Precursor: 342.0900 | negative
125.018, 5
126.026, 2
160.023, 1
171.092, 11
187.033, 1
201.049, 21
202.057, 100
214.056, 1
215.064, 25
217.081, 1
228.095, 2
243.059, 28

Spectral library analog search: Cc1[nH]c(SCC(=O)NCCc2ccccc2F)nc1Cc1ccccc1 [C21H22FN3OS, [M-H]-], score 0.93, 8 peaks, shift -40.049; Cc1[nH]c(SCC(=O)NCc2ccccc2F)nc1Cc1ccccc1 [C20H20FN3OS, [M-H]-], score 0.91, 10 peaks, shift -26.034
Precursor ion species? [M-H]-
exact_mass_neutral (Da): 343.0966
Formula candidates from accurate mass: C15H16F3N3OS (+1.9 ppm), C10H11F6N7 (-2.1 ppm), C18H10FN7 (-2.6 ppm), C14H21ClF3NOS (-3.4 ppm); 81 CHNOPSFCl formulas within 10 ppm
What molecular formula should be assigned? C15H16F3N3OS
Compound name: 2-[(4-benzyl-5-methyl-1H-imidazol-2-yl)sulfanyl]-N-(2,2,2-trifluoroethyl)acetamide
Structure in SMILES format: Cc1[nH]c(SCC(=O)NCC(F)(F)F)nc1Cc1ccccc1
Which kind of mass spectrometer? Bruker timsTOF Pro 2
Energy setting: 40 eV
Collision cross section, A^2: 175.6
